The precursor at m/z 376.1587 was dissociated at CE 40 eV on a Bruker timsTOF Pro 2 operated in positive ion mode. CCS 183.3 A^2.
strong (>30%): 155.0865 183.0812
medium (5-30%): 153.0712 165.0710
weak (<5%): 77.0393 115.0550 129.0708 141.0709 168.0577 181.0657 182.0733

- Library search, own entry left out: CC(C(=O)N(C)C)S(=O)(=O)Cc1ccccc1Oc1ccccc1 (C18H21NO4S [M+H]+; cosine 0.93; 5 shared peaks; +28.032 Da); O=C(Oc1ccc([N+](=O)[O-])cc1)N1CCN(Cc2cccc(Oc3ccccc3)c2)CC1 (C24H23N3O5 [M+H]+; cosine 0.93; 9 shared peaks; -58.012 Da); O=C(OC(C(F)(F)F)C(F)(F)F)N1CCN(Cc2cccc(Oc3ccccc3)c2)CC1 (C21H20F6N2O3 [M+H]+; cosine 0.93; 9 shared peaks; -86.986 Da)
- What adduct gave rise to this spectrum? [M+H]+
- Neutral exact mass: 375.1504
- What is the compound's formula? C20H25NO4S
- Major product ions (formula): 183.0812 C13H11O+; 165.0710 C13H9+; 155.0865 C12H11+
- Suggested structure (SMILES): CC(C(=O)NC(C)(C)C)S(=O)(=O)Cc1ccccc1Oc1ccccc1
